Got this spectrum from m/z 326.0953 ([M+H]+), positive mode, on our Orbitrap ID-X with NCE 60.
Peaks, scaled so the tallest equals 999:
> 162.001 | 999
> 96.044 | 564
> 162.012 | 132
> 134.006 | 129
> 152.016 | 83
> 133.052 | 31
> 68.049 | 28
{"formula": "C17H15N3O2S", "smiles": "C(Oc1cccnc1)C1CN(C(=O)c2ccc3ncsc3c2)C1"}
